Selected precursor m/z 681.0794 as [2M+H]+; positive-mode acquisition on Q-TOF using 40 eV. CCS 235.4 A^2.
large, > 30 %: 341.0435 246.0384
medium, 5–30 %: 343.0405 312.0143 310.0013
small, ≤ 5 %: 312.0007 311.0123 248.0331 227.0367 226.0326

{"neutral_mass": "340.0352", "precursor_ion": "C28H27F2N4O6S4+", "fragments": "246.0384 C13H9FNOS+", "formula": "C14H13FN2O3S2", "smiles": "CNS(=O)(=O)c1ccc2c(c1)N(C(=O)c1sccc1F)CC2"}
